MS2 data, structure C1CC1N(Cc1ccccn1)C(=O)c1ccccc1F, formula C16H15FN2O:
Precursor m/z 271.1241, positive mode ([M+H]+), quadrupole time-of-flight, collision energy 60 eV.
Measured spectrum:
m/z|I|annotation
74.017|13|
75.024|24|
95.030|100|C6H4F+
123.027|51|
CCS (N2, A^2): 157.2
